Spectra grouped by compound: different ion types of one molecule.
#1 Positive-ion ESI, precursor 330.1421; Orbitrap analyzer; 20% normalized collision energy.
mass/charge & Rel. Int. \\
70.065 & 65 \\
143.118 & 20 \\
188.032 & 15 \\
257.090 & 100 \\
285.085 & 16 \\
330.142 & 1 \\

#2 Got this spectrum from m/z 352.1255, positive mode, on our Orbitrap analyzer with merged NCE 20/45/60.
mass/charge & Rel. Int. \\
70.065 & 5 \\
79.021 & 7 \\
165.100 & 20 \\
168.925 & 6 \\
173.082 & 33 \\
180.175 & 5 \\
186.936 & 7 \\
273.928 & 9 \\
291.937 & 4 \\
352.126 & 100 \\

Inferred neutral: 329.1348 from 330.1421 as [M+H]+, 329.1363 from 352.1255 as [M+Na]+
{"formula": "C15H18F3N3O2", "fragments": "from the [M+H]+ precursor, 285.085 C13H12F3N2O2+, 257.090 C12H12F3N2O+, 188.032 C8H5F3NO+, 143.118 C7H15N2O+, 70.065 C4H8N+", "smiles": "CN(C)C(=O)C1CCCN1C(=O)Cc1cccc(C(F)(F)F)n1"}
